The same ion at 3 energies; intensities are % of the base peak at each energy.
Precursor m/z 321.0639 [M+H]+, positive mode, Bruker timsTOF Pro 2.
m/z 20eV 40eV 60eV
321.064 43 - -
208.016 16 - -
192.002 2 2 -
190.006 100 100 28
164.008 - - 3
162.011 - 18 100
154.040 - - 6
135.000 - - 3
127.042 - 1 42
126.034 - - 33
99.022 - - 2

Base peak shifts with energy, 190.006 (C10H5ClNO+) first, then 162.011 (C9H5ClN+) at the top of the ramp.
1. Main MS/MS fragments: 190.006 C10H5ClNO+; 162.011 C9H5ClN+; 127.042 C9H5N+; 126.034 C9H4N+
2. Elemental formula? C15H13ClN2O4
3. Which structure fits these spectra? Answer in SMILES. O=C(c1ccc(Cl)c2cccnc12)N1CCOC(C(=O)O)C1
